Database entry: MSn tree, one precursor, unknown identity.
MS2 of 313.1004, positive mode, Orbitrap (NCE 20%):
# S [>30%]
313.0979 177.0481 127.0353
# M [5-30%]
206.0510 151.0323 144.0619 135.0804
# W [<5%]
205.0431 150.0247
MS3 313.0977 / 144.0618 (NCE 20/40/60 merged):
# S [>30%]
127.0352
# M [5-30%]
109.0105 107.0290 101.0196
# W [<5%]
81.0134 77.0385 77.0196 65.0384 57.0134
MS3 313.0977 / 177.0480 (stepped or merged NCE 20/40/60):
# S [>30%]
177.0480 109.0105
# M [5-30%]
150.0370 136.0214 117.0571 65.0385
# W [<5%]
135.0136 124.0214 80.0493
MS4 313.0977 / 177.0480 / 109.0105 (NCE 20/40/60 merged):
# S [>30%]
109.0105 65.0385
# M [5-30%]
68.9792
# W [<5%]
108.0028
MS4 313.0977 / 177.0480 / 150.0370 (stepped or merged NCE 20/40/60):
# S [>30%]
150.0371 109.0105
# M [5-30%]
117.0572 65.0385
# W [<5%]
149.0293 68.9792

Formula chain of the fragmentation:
C17H17N2O2S+, minus C8H8O2 gives C9H9N2S+, minus CHN gives C8H8NS+
What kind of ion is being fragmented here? [M+H]+. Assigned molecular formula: C17H16N2O2S. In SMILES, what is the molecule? Cc1ccccc1OC(C)C(=O)Nc1nc2ccccc2s1.
